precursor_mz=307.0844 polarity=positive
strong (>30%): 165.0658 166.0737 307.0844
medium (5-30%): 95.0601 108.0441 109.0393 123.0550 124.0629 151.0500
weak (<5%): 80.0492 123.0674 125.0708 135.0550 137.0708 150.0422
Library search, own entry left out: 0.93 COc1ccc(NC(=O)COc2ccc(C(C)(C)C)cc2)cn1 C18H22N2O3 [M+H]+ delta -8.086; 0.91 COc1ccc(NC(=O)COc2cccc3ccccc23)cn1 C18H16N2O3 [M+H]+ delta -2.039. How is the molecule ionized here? [M+H]+. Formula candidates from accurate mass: C15H15ClN2O3 (0.0 ppm), C8H14F4N4O2S (-0.8 ppm), C7H19ClN4O5S (+2.1 ppm); 30 CHNOPSFCl formulas within 5 ppm. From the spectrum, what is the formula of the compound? C15H15ClN2O3. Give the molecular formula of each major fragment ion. 166.0737 C8H10N2O2+; 165.0658 C8H9N2O2+; 151.0500 C7H7N2O2+; 124.0629 C6H8N2O+; 123.0550 C6H7N2O+; 109.0393 C5H5N2O+; 108.0441 C6H6NO+; 95.0601 C5H7N2+. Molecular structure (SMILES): COc1ccc(NC(=O)COc2ccc(Cl)cc2C)cn1. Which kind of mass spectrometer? Orbitrap ID-X. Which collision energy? stepped or merged NCE 15/20/60.
